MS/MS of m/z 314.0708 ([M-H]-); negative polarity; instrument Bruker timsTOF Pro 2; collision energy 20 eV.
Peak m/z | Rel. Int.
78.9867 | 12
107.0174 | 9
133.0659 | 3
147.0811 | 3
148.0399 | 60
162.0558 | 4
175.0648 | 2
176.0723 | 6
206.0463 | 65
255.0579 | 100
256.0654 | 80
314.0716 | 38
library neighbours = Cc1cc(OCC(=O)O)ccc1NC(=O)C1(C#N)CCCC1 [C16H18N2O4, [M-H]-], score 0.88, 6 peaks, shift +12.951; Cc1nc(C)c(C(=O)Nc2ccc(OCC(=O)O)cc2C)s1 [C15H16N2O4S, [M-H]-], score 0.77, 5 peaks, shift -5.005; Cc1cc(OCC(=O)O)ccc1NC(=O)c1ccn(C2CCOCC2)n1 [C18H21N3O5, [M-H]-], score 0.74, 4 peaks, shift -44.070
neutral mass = 315.0777
formula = C13H17NO6S
smiles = Cc1cc(OCC(=O)O)ccc1NC(=O)C(C)S(C)(=O)=O
